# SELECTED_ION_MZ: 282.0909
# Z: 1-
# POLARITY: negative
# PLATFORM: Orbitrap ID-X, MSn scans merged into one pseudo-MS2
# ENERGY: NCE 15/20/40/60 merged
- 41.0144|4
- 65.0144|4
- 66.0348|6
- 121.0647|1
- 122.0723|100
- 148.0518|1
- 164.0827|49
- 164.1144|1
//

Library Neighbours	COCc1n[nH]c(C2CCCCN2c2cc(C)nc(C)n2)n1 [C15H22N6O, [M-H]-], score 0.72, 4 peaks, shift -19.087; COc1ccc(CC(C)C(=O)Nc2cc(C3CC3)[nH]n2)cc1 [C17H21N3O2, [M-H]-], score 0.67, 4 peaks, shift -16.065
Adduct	[M-H]-
Neutral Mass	283.0991
Candidate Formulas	C10H19FNO5P (-1.1 ppm), C11H19ClFNO4 (-1.7 ppm), C14H18ClNO3 (+2.3 ppm), C12H17N3O3S (-3.1 ppm); 14 CHNOPSFCl formulas within 5 ppm
Formula	C12H17N3O3S
Fragments	164.0827 C8H10N3O-, 122.0723 C6H8N3-
Rdbe	6
Smiles	O=S1(=O)CCC(n2nc(C3CC3)cc2NC(C)=O)C1
